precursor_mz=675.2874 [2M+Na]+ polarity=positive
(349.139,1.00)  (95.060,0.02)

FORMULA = C16H18N6O2
GROUPS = amide; pyridine; pyrazole
SMILES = CN(Cc1cnn(C)c1)C(=O)CCc1nc(-c2ccccn2)no1
NAME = N-methyl-N-[(1-methyl-1H-pyrazol-4-yl)methyl]-3-[3-(pyridin-2-yl)-1,2,4-oxadiazol-5-yl]propanamide
INSTRUMENT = Bruker timsTOF Pro 2
COLLISION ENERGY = stepped 20/40/60 eV
CCS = 238.9
